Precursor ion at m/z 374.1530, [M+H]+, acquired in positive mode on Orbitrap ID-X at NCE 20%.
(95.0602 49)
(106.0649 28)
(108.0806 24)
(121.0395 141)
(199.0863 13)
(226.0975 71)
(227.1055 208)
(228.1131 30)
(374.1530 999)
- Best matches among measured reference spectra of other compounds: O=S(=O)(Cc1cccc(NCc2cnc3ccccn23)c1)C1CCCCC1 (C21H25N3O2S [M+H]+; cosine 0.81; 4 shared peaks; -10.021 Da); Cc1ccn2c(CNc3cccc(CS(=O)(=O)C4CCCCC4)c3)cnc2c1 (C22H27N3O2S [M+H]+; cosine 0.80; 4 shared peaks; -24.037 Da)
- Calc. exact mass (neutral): 373.1460
- Deduce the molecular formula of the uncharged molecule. C19H23N3O3S
- What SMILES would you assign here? O=C(Nc1cccnc1)Nc1cccc(CS(=O)(=O)C2CCCCC2)c1
